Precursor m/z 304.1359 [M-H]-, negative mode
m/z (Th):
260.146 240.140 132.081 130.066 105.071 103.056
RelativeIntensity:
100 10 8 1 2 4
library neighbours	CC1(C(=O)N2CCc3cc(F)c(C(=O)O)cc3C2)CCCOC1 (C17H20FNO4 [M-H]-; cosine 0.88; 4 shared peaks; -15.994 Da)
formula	C17H20FNO3
precursor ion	C17H19FNO3-
smiles	O=C(O)c1ccc2c(c1)CN(C(=O)C1CCCC(F)C1)CC2
name	2-(3-fluorocyclohexanecarbonyl)-1,2,3,4-tetrahydroisoquinoline-7-carboxylic acid
instrument	Bruker timsTOF Pro 2
collision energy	40 eV
